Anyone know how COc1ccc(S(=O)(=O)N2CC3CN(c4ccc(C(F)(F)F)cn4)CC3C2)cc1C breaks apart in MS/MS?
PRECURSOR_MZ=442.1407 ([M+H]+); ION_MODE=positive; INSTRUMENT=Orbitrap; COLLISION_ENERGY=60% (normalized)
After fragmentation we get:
{"mzs": [91.054, 95.049, 109.064, 137.059, 139.075, 149.071, 185.027, 189.063],
 "intensities": [0.94, 0.14, 0.26, 0.70, 0.52, 1.00, 0.32, 0.17]}
